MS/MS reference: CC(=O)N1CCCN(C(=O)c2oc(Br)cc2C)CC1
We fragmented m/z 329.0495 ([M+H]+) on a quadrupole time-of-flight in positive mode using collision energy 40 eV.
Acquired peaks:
peaks = [(84.0807, 0.14, "C5H10N+"), (99.0920, 0.08, "C5H11N2+"), (127.0868, 1.00, "C6H11N2O+"), (130.9492, 0.07, "C4H4Br+"), (186.9392, 0.79, "C6H4BrO2+"), (243.9975, 0.06, "C9H11BrNO2+")]
